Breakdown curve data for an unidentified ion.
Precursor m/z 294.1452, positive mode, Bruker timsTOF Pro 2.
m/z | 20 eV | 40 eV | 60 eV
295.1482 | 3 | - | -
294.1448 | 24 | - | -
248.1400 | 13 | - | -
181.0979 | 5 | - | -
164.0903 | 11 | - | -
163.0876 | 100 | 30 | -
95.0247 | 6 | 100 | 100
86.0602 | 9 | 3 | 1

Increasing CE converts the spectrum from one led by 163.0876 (C9H11N2O+) to one led by 95.0247 (C4H3N2O+).
{"adduct": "[M+H]+", "formula": "C14H19N3O4", "name": "4-(1-cyclopentyl-1H-pyrazole-3-carbonyl)morpholine-3-carboxylic acid", "smiles": "O=C(O)C1COCCN1C(=O)c1ccn(C2CCCC2)n1"}
